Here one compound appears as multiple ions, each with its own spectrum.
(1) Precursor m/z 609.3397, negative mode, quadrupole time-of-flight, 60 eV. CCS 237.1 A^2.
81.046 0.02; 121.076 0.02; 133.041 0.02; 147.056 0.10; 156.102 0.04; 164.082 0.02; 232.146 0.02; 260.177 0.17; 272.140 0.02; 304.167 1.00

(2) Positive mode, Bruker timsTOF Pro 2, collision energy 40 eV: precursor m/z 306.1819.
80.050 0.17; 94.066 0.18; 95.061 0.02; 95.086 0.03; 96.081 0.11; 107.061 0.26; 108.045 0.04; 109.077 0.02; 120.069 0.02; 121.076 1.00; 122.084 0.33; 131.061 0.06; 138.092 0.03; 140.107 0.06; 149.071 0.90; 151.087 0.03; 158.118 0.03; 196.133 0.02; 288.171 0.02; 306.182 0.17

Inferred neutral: 305.1735 from 609.3397 as [2M-H]-; 305.1746 from 306.1819 as [M+H]+
Anyone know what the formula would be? C16H23N3O3
Fragment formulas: from the [2M-H]- precursor, 304.167 C16H22N3O3-, 260.177 C15H22N3O-, 156.102 C8H14NO2-, 147.056 C8H7N2O-
Structure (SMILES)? C1CCN(C(=O)C2CC2c2cncn2C)CC1CCC(=O)O
Compound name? rac-3-{1-[(1R,2R)-2-(1-methyl-1H-imidazol-5-yl)cyclopropanecarbonyl]piperidin-3-yl}propanoic acid
